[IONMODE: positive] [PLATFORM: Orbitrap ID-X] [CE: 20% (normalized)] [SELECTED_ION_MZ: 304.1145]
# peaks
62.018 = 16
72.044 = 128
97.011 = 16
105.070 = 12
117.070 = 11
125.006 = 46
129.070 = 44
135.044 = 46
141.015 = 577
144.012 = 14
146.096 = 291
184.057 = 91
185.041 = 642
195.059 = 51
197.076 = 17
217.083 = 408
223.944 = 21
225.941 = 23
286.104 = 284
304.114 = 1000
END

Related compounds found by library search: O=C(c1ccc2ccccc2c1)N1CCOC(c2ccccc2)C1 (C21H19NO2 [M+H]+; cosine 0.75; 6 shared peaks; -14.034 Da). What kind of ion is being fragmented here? [M+H]+. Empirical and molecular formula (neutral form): C17H15F2NO2. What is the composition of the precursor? C17H16F2NO2+. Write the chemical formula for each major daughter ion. 286.104 C17H14F2NO+; 185.041 C9H7F2O2+; 146.096 C10H12N+; 141.015 C7H3F2O+; 72.044 C3H6NO+. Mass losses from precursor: H2O (water) to 286.104. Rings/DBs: 10. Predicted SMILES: O=C(c1c(F)cccc1F)N1CCOC(c2ccccc2)C1.
